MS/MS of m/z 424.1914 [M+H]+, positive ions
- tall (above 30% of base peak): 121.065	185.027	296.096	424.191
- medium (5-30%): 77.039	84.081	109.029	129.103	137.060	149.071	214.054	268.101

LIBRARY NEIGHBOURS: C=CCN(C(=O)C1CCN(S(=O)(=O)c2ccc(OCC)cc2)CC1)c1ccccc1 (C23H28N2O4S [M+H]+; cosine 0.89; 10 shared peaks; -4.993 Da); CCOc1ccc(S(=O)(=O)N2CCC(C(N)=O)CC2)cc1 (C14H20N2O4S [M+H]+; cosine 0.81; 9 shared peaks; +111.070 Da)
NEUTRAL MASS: 423.1828
CANDIDATE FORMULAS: C22H31Cl2N3O (-0.7 ppm), C20H29N3O5S (+3.1 ppm), C16H33F3NO4PS (+5.0 ppm), C15H25ClF3N9 (-7.6 ppm), C11H31Cl2N9O4 (-8.2 ppm); 126 CHNOPSFCl formulas within 10 ppm
FORMULA: C20H29N3O5S
PRECURSOR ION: C20H30N3O5S+
FRAGMENTS: 296.096 C14H18NO4S+; 268.101 C13H18NO3S+; 185.027 C8H9O3S+; 129.103 C6H13N2O+; 121.065 C8H9O+
DIAGNOSTIC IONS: 84.081 = tetrahydropyridinium (piperidine type); 77.039 = phenyl
SMILES: C1(C(=O)NC2C(=O)NCCC2C)CCN(S(=O)(=O)c2ccc(OCC)cc2)CC1
INSTRUMENT: Bruker timsTOF Pro 2
COLLISION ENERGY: 20/40/60 eV combined
CCS: 198.5
